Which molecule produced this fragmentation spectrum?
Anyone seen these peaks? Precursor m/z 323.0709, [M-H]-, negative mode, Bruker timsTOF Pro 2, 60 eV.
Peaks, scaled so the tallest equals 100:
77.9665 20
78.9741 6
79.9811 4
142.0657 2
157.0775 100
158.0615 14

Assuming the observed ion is [M-H]-, M is 323.0709 + 1.0073 = 324.0782 Da.
Accurate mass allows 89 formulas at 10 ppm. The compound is C14H16N2O5S (+0.6 ppm, 8 rings plus double bonds).
How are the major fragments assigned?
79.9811 H2NO2S-, loss of C14H13NO3
78.9741 HNO2S-, loss of C14H14NO3
77.9665 NO2S-, loss of C14H15NO3
Annotated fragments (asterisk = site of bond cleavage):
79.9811 *NS(*)(=O)=O
78.9741 *NS(*)(=O)=O
77.9665 *NS(*)(=O)=O
The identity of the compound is Cc1cnc2c(S(=O)(=O)NCC(C)(O)C(=O)O)cccc2c1, formula C14H16N2O5S.
